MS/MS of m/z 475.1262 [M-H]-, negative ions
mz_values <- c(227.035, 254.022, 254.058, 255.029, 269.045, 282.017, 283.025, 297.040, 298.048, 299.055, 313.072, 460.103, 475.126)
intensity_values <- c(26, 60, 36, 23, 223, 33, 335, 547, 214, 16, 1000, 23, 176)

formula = C23H24O11
fragments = 313.072 C17H13O6-, 297.040 C16H9O6-, 269.045 C15H9O5-
neutral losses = C6H10O5 (an anhydrohexose) to 313.072
np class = Shikimates and Phenylpropanoids; Flavonoids; Flavones
smiles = COc1ccc(-c2cc(=O)c3c(O)c(OC)c(OC4OC(CO)C(O)C(O)C4O)cc3o2)cc1
name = linaroside
instrument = Orbitrap ID-X
collision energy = stepped or merged NCE 20/30/60
